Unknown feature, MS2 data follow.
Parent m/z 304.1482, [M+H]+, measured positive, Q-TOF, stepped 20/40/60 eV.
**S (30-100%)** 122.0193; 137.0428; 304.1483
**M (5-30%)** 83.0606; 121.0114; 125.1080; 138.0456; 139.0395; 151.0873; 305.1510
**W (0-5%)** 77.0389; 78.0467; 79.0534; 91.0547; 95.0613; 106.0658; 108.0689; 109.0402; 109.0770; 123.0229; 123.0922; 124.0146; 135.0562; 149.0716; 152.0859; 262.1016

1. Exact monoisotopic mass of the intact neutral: 303.1405
2. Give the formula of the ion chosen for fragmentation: C16H22N3OS+
3. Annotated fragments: 137.0428 C8H9S+; 122.0193 C7H6S+; 83.0606 C4H7N2+
4. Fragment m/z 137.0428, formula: C8H9S+
5. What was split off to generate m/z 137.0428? C8H13N3O
6. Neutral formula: C16H21N3OS
7. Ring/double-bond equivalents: 8
8. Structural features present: amide; thioether; benzene ring; pyrazole
9. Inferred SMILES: CSc1ccc(CNC(=O)c2c(C)n[nH]c2C(C)C)cc1
